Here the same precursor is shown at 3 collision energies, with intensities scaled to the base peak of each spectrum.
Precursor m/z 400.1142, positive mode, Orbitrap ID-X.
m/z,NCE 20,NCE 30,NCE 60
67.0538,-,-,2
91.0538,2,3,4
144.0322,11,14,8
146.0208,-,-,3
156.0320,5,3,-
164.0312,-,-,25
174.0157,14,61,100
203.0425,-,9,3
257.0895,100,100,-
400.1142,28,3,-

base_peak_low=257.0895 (C12H12F3N2O+); base_peak_high=174.0157 (C7H3F3NO+)
Ionized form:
[M+H]+
Can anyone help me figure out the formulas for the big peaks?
257.0895 C12H12F3N2O+, 174.0157 C7H3F3NO+, 144.0322 C5H7ClN3+
Formula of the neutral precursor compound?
C17H17ClF3N5O
Structural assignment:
CN(c1ncc(Cl)cn1)C1CCN(C(=O)c2ccc(C(F)(F)F)nc2)CC1
